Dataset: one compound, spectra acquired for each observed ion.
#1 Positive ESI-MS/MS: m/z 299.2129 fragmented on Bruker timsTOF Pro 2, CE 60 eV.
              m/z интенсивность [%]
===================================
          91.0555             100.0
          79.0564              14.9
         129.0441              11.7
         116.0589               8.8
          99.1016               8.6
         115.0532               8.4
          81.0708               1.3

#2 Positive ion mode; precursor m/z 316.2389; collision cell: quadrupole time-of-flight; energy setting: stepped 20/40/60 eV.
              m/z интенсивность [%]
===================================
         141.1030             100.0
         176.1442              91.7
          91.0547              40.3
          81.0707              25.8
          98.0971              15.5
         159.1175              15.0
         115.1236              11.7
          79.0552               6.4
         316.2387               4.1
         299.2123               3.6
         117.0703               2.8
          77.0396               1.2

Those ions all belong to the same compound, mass 315.2322 from 299.2129 as [M+H-NH3]+, 315.2316 from 316.2389 as [M+H]+.
From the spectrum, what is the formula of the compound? C19H29N3O. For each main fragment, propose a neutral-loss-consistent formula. from the [M+H]+ precursor, 176.1442 C12H18N+; 141.1030 C7H13N2O+; 98.0971 C6H12N+; 91.0547 C7H7+; 81.0707 C6H9+. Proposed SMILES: NC1CCCC(NC(=O)NC2CCCC(c3ccccc3)C2)C1.
